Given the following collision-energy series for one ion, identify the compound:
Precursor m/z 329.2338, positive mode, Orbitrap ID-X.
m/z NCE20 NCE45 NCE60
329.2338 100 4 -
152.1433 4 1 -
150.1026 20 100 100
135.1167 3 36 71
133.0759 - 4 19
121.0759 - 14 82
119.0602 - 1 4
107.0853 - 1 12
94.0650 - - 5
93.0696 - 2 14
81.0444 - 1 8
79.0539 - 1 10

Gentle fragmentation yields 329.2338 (C19H29N4O+) as the main ion, while stronger fragmentation makes 150.1026 (C8H12N3+) the main ion.
Anyone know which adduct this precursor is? [M+H]+. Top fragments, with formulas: 150.1026 C8H12N3+; 135.1167 C10H15+; 133.0759 C8H9N2+; 121.0759 C7H9N2+; 107.0853 C8H11+; 93.0696 C7H9+. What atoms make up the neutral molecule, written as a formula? C19H28N4O. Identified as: N-(adamantan-2-yl)-2-[2-(1H-pyrazol-5-yl)pyrrolidin-1-yl]acetamide. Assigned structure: O=C(CN1CCCC1c1ccn[nH]1)NC1C2CC3CC(C2)CC1C3.
